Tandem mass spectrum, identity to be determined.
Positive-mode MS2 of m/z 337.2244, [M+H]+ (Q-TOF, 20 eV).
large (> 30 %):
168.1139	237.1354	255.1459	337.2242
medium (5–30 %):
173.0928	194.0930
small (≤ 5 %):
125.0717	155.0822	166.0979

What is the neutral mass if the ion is [M+H]+? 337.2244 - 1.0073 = 336.2171 Da.
Considering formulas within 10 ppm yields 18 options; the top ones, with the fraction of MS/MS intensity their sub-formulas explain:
C14H29FN4O4 -0.5 ppm, 97%
C10H28N10OS +0.9 ppm, 100%
C15H33N2O4P -2.0 ppm, 98%
C17H28N4O3 +2.9 ppm, 100%
Fragment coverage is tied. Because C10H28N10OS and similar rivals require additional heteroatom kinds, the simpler C17H28N4O3 is chosen (+2.9 ppm; RDBE 6).
Major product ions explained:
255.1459 C11H19N4O3+, loss of C6H10
237.1354 C11H17N4O2+, loss of C6H12O
194.0930 C9H12N3O2+, loss of C8H17NO
173.0928 C7H13N2O3+, loss of C10H16N2
168.1139 C8H14N3O+, loss of C9H15NO2
Substructures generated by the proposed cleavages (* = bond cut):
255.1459 *OCCNC(=O)N1CCOC(c2cnn(C)c2)C1
237.1354 *CCNC(=O)N1CCOC(c2cnn(C)c2)C1
194.0930 *C(=O)N1CCOC(c2cnn(C)c2)C1
173.0928 *OCCNC(=O)N1CCOC(*)C1
Final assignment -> N-[2-(cyclohexyloxy)ethyl]-2-(1-methyl-1H-pyrazol-4-yl)morpholine-4-carboxamide, C17H28N4O3, Cn1cc(C2CN(C(=O)NCCOC3CCCCC3)CCO2)cn1
